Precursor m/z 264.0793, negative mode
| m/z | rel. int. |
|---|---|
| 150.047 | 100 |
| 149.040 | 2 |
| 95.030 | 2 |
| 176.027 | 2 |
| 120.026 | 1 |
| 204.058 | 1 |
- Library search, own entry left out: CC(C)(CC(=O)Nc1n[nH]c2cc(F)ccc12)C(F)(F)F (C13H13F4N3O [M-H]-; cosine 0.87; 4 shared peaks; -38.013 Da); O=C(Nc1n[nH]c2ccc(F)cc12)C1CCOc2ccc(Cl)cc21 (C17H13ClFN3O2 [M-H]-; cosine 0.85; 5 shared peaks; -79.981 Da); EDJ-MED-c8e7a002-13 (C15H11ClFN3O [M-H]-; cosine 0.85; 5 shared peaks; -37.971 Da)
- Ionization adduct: [M-H]-
- MONOISOTOPIC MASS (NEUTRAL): 265.0863
- Empirical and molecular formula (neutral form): C12H12FN3O3
- Formula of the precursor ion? C12H11FN3O3-
- For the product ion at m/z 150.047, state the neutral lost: C5H6O3
- Predicted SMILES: O=C(O)CCCC(=O)Nc1n[nH]c2cc(F)ccc12
- Instrument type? Bruker timsTOF Pro 2
- CE: 40 eV
- Collision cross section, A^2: 155.0
